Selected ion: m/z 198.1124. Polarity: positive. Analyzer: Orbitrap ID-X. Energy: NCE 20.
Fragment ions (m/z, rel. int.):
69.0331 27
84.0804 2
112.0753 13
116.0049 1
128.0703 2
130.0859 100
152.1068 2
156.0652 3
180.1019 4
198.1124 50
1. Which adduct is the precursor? [M+H]+
2. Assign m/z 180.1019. C10H14NO2+
3. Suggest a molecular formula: C10H15NO3
4. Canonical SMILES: C1CC1C(=O)N1CCC(C(=O)O)CC1
